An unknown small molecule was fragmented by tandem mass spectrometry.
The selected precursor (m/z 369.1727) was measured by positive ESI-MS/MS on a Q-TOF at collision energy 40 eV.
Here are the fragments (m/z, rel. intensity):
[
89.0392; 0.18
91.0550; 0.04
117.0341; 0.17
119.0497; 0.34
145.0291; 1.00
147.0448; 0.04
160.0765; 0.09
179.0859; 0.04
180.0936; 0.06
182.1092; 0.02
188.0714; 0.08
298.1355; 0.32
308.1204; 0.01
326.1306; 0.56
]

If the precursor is [M+H]+, then M = 369.1727 - 1.0073 = 368.1654 Da.
Mass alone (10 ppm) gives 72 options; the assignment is C20H21FN4O2, error +1.5 ppm, RDBE 12.
Product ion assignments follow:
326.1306 C18H17FN3O2+, loss of C2H5N
298.1355 C17H17FN3O+, loss of C3H5NO
188.0714 C11H10NO2+, loss of C9H12FN3
145.0291 C9H5O2+, loss of C11H17FN4
119.0497 C8H7O+, loss of C12H15FN4O
For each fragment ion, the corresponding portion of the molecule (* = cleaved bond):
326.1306 *C(=O)c1ccccc1C(*)C(=O)N1CCN(c2cncc(F)c2)CC1
298.1355 *c1ccccc1C(*)C(=O)N1CCN(c2cncc(F)c2)CC1
188.0714 *C(=O)C1CN(C)C(=O)c2ccccc21
Pretty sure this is CN1CC(C(=O)N2CCN(c3cncc(F)c3)CC2)c2ccccc2C1=O - formula checks out as C20H21FN4O2.
